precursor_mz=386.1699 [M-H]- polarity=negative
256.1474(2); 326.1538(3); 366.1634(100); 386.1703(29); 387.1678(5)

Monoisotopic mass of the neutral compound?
387.1770
Best-fit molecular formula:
C18H24F3N3O3
Major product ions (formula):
366.1634 C18H22F2N3O3-; 326.1538 C18H20N3O3-
What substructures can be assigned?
amide; tertiary amine; piperidine; furan; trifluoromethyl
In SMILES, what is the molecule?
O=C(NC1CCN(C(=O)c2ccco2)CC1)C1CCCN(CC(F)(F)F)C1
Instrument:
Bruker timsTOF Pro 2
Which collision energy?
20 eV
CCS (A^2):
195.3
